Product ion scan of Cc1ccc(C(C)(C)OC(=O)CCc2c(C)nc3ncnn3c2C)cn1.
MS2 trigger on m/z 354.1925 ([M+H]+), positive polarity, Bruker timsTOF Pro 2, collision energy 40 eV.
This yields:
134.0973 (7), 161.0829 (3), 162.0906 (14), 203.0933 (2), 221.1041 (100)
